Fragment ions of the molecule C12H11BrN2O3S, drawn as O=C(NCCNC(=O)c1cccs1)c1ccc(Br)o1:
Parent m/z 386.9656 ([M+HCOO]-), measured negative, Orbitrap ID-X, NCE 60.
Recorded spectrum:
mz: 41.9981, int: 876 (CNO-) / mz: 44.9977, int: 402 / mz: 78.9183, int: 999 (Br-) / mz: 82.9956, int: 82 (C4H3S-)
